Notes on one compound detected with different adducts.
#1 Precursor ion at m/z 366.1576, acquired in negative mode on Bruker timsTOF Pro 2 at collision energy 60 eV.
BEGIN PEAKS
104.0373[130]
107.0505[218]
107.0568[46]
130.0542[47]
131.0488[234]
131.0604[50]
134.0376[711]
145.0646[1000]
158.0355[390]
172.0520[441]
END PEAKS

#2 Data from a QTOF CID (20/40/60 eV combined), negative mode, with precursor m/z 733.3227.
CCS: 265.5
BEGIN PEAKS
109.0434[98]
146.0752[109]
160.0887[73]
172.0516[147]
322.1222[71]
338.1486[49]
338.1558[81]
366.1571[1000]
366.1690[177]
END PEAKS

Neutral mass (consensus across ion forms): 367.1649 from 366.1576 as [M-H]-, 367.1650 from 733.3227 as [2M-H]-
{"formula": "C19H21N5O3", "fragments": "from the [2M-H]- precursor, 366.1571 C19H20N5O3-", "smiles": "n1nnc(C)n1-c1cccc(NC(=O)CCc2ccc(OC)c(OC)c2)c1"}
